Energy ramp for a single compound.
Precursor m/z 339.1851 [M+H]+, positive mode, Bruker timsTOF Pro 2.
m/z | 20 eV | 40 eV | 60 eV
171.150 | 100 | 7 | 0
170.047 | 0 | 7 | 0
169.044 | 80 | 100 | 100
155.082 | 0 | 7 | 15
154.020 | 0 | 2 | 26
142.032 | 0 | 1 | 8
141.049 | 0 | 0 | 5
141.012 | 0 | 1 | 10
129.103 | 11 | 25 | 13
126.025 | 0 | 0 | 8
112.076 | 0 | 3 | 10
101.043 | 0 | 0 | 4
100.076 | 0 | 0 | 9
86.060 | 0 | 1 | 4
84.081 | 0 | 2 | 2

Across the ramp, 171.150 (C9H19N2O+) is the base peak at the low end and 169.044 (C7H9N2OS+) at the high end.
Fragments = 171.150 C9H19N2O+, 169.044 C7H9N2OS+, 155.082 C7H11N2O2+, 154.020 C6H6N2OS+, 141.012 C5H5N2OS+, 129.103 C6H13N2O+, 112.076 C6H10NO+
Formula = C16H26N4O2S
Smiles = N1(C(=O)Nc2nc(CC)c(C)s2)CC(N2CCOCC2)CC1C
Name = N-(4-ethyl-5-methyl-1,3-thiazol-2-yl)-2-methyl-4-(morpholin-4-yl)pyrrolidine-1-carboxamide
